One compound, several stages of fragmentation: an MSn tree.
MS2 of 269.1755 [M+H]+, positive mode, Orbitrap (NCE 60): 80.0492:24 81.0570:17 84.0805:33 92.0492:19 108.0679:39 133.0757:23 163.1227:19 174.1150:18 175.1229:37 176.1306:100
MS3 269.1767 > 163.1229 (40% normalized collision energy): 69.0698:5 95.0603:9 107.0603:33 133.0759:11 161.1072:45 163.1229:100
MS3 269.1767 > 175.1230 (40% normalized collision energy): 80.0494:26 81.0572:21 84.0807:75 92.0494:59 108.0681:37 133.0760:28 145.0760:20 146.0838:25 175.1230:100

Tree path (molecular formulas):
C16H21N4+ -(C6H6N2)-> C10H15N2+
C16H21N4+ -(C5H6N2)-> C11H15N2+
Question: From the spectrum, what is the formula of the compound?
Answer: C16H20N4
Question: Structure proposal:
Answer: c1ccc(NCc2ccnc(N3CCCCC3)c2)nc1
